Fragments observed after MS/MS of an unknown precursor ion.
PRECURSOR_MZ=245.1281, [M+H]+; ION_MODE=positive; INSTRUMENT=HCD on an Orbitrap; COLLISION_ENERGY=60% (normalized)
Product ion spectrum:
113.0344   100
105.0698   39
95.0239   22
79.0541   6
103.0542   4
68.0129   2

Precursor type [M+H]+; M(neutral) = 245.1281 - 1.0073 = 244.1208 Da.
Accurate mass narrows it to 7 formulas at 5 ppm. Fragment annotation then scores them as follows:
C14H16N2O2 -1.5 ppm, 100%
C9H17ClN6 +2.1 ppm, 38%
C6H18ClFN6O -2.6 ppm, 23%
C7H13FN8O +4.9 ppm, 42%
m/z 113.0344 cannot arise from C7H13FN8O, but from C14H16N2O2 it is readily C4H5N2O2+.
Record: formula C14H16N2O2; mass accuracy -1.5 ppm; RDBE 8; chosen by fragment support.
Peak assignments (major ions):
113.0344 C4H5N2O2+, loss of C10H12
105.0698 C8H9+, loss of C6H8N2O2
103.0542 C8H7+, loss of C6H10N2O2
95.0239 C4H3N2O+, loss of C10H14O
79.0541 C6H7+, loss of C8H10N2O2
Possible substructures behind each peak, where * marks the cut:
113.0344 *OC(=O)c1cncn1*
105.0698 *C(C)c1ccccc1
103.0542 *C(C)c1ccccc1
95.0239 *C(=O)c1cncn1*
Predicted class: Imidazoles
Record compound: Etomidate [C14H16N2O2] CCOC(=O)c1cncn1C(C)c1ccccc1
